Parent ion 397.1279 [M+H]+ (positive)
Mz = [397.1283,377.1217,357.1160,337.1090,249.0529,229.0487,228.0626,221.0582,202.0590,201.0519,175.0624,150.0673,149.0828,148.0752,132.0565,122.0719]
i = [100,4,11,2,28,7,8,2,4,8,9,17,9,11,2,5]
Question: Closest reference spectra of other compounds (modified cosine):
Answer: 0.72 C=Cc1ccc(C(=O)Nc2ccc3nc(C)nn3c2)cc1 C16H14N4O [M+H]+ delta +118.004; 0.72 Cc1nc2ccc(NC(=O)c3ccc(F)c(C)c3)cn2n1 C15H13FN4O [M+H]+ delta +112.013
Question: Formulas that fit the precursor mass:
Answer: C21H15F3N4O (+2.1 ppm), C12H27ClFN2O7P (-5.6 ppm), C12H27ClF2N4O2S2 (-6.5 ppm), C13H17FN10O2S (-8.7 ppm), C20H23Cl2FN2O (+8.8 ppm); 175 CHNOPSFCl formulas within 10 ppm
Question: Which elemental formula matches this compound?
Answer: C21H15F3N4O
Question: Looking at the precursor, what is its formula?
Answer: C21H16F3N4O+
Question: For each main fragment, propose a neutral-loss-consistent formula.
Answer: 377.1217 C21H15F2N4O+, 357.1160 C21H14FN4O+, 249.0529 C14H8F3O+, 175.0624 C8H7N4O+
Question: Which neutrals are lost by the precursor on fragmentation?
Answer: FH (hydrogen fluoride) to 377.1217
Question: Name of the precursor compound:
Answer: N-{2-methyl-[1,2,4]triazolo[1,5-a]pyridin-6-yl}-4'-(trifluoromethyl)-[1,1'-biphenyl]-2-carboxamide
Question: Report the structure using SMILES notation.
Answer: Cc1nc2ccc(NC(=O)c3ccccc3-c3ccc(C(F)(F)F)cc3)cn2n1
Question: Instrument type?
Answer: Bruker timsTOF Pro 2
Question: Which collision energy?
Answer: 40 eV
Question: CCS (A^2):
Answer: 188.2
